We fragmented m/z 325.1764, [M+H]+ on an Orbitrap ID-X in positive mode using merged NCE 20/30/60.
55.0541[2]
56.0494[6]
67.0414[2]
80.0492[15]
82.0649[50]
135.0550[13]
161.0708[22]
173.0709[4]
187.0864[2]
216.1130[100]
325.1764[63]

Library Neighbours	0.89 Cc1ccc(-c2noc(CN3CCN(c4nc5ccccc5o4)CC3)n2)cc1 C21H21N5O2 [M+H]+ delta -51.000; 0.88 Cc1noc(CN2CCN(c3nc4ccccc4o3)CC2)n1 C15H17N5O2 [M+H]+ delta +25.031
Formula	C17H20N6O
Precursor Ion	C17H21N6O+
Smiles	C(c1nnc2n1CCC2)N1CCN(c2nc3ccccc3o2)CC1
Name	2-[4-({5H,6H,7H-pyrrolo[2,1-c][1,2,4]triazol-3-yl}methyl)piperazin-1-yl]-1,3-benzoxazole
